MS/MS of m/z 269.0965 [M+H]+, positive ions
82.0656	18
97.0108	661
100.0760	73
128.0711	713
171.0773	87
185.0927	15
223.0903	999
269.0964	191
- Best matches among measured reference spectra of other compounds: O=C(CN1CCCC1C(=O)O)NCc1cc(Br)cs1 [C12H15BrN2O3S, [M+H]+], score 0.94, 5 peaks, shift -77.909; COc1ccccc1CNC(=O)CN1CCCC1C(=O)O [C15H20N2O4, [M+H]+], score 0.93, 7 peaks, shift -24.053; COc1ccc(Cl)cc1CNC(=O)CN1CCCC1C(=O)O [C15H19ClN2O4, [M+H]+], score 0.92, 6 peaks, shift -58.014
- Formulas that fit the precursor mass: C12H16N2O3S (+4.0 ppm), C10H13FN6S (-5.3 ppm), C11H19Cl2FN2 (-6.4 ppm); 28 CHNOPSFCl formulas within 10 ppm
- What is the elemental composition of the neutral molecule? C12H16N2O3S
- Precursor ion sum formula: C12H17N2O3S+
- Compound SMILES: O=C(CN1CCCC1C(=O)O)NCc1cccs1
- Instrument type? Bruker timsTOF Pro 2
- Energy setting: 20 eV
